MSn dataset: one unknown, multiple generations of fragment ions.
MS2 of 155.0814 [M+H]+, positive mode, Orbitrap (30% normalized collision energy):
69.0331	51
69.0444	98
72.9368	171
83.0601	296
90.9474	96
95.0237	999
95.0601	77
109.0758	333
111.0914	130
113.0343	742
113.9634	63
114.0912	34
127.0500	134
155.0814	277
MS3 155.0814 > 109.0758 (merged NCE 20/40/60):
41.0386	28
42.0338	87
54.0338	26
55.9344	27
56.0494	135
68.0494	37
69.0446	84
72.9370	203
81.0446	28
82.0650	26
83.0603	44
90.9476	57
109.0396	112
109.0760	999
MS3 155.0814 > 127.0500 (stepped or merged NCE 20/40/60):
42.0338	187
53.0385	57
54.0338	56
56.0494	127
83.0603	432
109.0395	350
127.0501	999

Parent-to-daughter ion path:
C7H11N2O2+ -(CH2O2)-> C6H9N2+
C7H11N2O2+ -(C2H4)-> C5H7N2O2+
Question: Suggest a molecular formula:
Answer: C7H10N2O2
Question: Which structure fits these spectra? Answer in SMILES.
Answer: CC(C)n1nccc1C(=O)O
Question: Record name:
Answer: 1-isopropyl-1h-pyrazole-5-carboxylic acid
